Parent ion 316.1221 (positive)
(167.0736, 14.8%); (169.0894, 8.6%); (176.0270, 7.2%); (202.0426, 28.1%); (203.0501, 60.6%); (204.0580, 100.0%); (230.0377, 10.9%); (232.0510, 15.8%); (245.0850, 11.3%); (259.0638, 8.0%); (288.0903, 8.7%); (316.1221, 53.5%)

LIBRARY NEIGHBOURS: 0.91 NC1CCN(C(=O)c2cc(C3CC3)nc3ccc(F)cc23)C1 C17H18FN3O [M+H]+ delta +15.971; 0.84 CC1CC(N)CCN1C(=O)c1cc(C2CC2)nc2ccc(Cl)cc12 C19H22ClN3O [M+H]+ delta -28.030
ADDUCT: [M+H]+
FORMULA: C17H18ClN3O
FRAGMENTS: 288.0903 C15H15ClN3O+; 259.0638 C14H12ClN2O+; 245.0850 C14H14ClN2+; 230.0377 C13H9ClNO+; 204.0580 C12H11ClN+; 202.0426 C12H9ClN+; 169.0894 C12H11N+; 167.0736 C12H9N+
NEUTRAL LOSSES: C2H4 (ethylene) to 288.0903
SMILES: NC1CCN(C(=O)c2cc(C3CC3)nc3ccc(Cl)cc23)C1
NAME: (3S)-1-(6-chloro-2-cyclopropylquinoline-4-carbonyl)pyrrolidin-3-amine
INSTRUMENT: Bruker timsTOF Pro 2
COLLISION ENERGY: 40 eV
CCS: 177.2
